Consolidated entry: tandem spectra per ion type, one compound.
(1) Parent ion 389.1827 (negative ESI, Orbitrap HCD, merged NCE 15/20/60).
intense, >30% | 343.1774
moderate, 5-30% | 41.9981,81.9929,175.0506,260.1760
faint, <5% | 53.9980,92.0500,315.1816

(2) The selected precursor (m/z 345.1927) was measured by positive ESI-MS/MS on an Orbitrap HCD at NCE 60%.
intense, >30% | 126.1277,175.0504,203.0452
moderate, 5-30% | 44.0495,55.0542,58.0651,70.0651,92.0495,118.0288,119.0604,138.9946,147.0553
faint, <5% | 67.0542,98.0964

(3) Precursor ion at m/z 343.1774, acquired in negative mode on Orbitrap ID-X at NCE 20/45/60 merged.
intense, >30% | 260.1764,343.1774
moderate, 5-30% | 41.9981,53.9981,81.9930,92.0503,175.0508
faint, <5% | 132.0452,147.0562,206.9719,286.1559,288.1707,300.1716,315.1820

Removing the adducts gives 344.1845 from 389.1827 as [M+HCOO]-, 344.1854 from 345.1927 as [M+H]+, 344.1847 from 343.1774 as [M-H]-.
Which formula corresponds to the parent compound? C18H24N4O3. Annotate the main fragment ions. from the [M+HCOO]- precursor, 343.1774 C18H23N4O3-; 260.1760 C15H22N3O-; 175.0506 C9H7N2O2-; 81.9929 C3NO2-; 41.9981 CNO-. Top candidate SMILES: CN1CCC(CCNC(=O)c2ccc3c(c2)NC(=O)CNC3=O)CC1. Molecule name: N-[2-(1-methylpiperidin-4-yl)ethyl]-2,5-dioxo-2,3,4,5-tetrahydro-1H-1,4-benzodiazepine-8-carboxamide.
